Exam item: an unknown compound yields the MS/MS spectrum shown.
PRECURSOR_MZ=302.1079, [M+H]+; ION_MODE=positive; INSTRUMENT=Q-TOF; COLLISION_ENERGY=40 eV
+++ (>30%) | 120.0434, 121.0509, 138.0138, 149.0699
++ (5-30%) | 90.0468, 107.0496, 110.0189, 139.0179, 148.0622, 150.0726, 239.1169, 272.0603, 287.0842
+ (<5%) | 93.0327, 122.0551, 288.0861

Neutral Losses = CH3 (a methyl radical) to 287.0842
Formula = C14H15N5OS
Smiles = c1nc(N(C)Cc2ccc(S(C)=O)cc2)c2[nH]cnc2n1
